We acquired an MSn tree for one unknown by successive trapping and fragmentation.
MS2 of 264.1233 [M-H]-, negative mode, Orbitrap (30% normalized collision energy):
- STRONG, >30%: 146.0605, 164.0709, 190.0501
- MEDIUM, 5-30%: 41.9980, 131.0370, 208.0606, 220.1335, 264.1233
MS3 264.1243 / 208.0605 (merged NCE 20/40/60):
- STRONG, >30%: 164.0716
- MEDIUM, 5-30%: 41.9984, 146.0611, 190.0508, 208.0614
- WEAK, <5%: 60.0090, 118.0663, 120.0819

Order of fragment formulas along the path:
C14H18NO4-, minus C4H8 gives C10H10NO4-
formula	C14H19NO4
smiles	CC(NC(=O)OC(C)(C)C)c1cccc(C(=O)O)c1
name	(S)-3-(1-TERT-BUTOXYCARBONYLAMINO-ETHYL)-BENZOIC ACID
